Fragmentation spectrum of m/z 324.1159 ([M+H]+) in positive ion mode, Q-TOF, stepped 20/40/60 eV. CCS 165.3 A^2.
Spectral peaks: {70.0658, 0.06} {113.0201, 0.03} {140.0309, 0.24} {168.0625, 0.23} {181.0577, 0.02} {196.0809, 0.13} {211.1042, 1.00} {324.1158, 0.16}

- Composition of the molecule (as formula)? C15H15F2N3O3
- Rings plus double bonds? 9
- SMILES: O=C(O)c1coc(CN2CCN(c3cc(F)ccc3F)CC2)n1
- Which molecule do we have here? 2-{[4-(2,5-difluorophenyl)piperazin-1-yl]methyl}-1,3-oxazole-4-carboxylic acid
